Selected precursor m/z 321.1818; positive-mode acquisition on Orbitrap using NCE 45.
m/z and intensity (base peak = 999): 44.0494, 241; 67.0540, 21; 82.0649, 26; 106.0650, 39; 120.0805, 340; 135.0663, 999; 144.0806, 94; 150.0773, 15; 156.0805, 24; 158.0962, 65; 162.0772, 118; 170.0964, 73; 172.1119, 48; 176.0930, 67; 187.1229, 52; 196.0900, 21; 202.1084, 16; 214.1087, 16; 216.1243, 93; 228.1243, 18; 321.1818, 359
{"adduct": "[M+H]+", "precursor_ion": "C18H21N6+", "formula": "C18H20N6", "rdbe": "12", "smiles": "Cn1ncc2c(N3CC4CN(c5ccccc5)CC4C3)ncnc21"}
